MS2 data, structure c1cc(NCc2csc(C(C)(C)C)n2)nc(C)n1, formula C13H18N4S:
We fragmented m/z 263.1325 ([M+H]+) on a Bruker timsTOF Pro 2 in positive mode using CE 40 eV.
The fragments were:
70.9959 10
98.0066 100
110.0720 20
112.0223 12
154.0693 61
247.1016 4
248.1098 3
263.1332 8
Collision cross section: 168.0
